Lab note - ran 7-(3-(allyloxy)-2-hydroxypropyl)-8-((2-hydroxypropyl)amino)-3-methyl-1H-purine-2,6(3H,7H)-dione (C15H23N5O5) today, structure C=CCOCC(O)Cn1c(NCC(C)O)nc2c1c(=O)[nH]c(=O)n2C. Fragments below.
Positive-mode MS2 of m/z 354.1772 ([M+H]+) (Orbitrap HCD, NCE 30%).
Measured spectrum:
strong (>30%): 222.0983 [C9H12N5O2+] 239.1011 296.1356 [C12H18N5O4+] 313.1382 [C12H19N5O5+] 354.1772 [C15H24N5O5+]
medium (5-30%): 195.0747 [C7H9N5O2+] 196.0823 [C7H10N5O2+] 220.0828 [C9H10N5O2+] 240.1088 [C9H14N5O3+] 268.1042 [C10H14N5O4+] 278.1247 [C12H16N5O3+] 336.1667 [C15H22N5O4+]
